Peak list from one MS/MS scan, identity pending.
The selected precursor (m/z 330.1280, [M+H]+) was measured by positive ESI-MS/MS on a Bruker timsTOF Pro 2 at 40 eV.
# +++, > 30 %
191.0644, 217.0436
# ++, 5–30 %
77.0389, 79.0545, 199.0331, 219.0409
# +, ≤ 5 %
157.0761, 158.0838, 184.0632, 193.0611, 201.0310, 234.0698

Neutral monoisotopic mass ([M+H]+): 330.1280 - 1.0073 = 329.1207 Da
Formula: C17H19N3O2S, +2.8 ppm, RDBE 10 (one of 53 candidates at 10 ppm).
Peak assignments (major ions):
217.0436 C11H9N2OS+, loss of C6H11NO
199.0331 C11H7N2S+, loss of C6H13NO2
191.0644 C10H11N2S+, loss of C7H9NO2
184.0632 C11H8N2O+, loss of C6H12NOS
79.0545 C6H7+, loss of C11H13N3O2S
77.0389 C6H5+, loss of C11H15N3O2S
Fragment-to-structure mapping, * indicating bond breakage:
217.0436 *C(=O)Nc1cccnc1-c1csc(C)c1
191.0644 *Nc1cccnc1-c1csc(C)c1
79.0545 *CC1C=CC(*)C1
77.0389 *CC1C=CC(*)C1
Which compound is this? 3-[(1S,4R)-4-(hydroxymethyl)cyclopent-2-en-1-yl]-1-[2-(5-methylthiophen-3-yl)pyridin-3-yl]urea, C17H19N3O2S, SMILES Cc1cc(-c2ncccc2NC(=O)NC2C=CC(CO)C2)cs1.
